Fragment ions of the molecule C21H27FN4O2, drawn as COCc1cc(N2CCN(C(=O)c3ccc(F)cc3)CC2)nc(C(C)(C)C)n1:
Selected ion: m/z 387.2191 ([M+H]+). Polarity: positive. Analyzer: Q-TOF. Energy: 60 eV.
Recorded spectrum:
# s above 30% of base peak
123.025
# m 5-30%
371.189, 192.082, 95.030
# w below 5%
357.174, 177.126, 107.061, 75.023
Collision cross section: 200.6
